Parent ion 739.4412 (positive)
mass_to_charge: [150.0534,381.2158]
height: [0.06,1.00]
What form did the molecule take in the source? [2M+Na]+. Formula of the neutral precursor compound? C21H30N2O3. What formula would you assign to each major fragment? 381.2158 C21H30N2NaO3+; 150.0534 C6H9NNaO2+. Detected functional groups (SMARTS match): carboxylic acid, amide, tertiary amine, benzene ring, piperidine, pyrrolidine. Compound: (2R)-1-(2-{4-[2-(4-methylphenyl)ethyl]piperidin-1-yl}-2-oxoethyl)pyrrolidine-2-carboxylic acid. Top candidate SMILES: C(=O)(CN1CCCC1C(=O)O)N1CCC(CCc2ccc(C)cc2)CC1. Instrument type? Bruker timsTOF Pro 2. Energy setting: 20/40/60 eV combined. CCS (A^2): 284.9.
